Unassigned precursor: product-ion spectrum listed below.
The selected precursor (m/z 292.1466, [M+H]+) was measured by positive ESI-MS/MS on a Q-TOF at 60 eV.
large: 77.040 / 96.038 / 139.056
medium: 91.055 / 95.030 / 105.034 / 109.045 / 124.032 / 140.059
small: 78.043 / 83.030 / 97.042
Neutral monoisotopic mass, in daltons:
291.1383
Propose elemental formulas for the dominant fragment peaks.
139.056 C8H8FO+; 105.034 C7H5O+; 96.038 C6H5F+
Loss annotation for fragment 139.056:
C7H11N3O
What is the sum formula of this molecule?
C15H18FN3O2
Rings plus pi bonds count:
8
Report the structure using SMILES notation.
COc1ccc(CN2CCC(c3nc(C)no3)C2)cc1F
